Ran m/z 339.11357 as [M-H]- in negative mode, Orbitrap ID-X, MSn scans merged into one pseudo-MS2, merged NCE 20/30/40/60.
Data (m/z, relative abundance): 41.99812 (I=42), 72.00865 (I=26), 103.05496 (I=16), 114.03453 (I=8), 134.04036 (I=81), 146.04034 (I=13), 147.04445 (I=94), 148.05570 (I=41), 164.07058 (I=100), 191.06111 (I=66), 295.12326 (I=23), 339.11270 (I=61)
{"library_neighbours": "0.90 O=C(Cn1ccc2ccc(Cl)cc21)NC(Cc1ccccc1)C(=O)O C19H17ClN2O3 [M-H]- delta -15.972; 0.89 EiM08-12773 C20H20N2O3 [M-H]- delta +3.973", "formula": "C19H17FN2O3", "fragments": "164.07058 C9H10NO2-, 147.04445 C9H7O2-, 134.04036 C8H5FN-", "diagnostic_ions": "41.99812 = cyanate", "groups": "carboxylic acid, amide, benzene ring, indole, aryl fluoride", "smiles": "O=C(Cn1ccc2ccc(F)cc21)NC(Cc1ccccc1)C(=O)O", "name": "N-[(6-fluoro-1H-indol-1-yl)acetyl]-L-phenylalanine"}
